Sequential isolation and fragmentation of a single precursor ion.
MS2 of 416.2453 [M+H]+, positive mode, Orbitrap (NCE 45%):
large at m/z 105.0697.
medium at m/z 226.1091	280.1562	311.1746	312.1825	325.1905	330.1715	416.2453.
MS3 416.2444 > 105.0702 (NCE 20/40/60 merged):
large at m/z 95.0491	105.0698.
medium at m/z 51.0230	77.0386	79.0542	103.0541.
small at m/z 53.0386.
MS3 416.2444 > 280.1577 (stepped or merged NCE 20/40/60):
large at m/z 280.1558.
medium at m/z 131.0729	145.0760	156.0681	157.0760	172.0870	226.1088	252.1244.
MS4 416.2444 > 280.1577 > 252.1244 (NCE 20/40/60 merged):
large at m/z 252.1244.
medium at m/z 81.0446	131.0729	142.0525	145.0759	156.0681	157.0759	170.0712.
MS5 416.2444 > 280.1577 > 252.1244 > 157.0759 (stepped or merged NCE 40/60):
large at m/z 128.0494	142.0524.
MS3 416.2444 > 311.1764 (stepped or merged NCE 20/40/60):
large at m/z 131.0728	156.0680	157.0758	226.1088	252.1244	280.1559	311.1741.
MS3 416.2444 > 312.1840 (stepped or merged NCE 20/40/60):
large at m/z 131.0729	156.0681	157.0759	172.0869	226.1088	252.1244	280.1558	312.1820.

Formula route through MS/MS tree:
C25H30N5O+ -(C17H21N5O)-> C8H9+
C25H30N5O+ -(C9H12O)-> C16H18N5+ -(C2H4)-> C14H14N5+ -(C4H5N3)-> C10H9N2+
C25H30N5O+ -(C8H9)-> C17H21N5O+
C25H30N5O+ -(C8H8)-> C17H22N5O+
Formula	C25H29N5O
Smiles	C(Cn1c(-c2cn(C)c3ccccc23)nnc1N1CCC(COC)C1)c1ccccc1
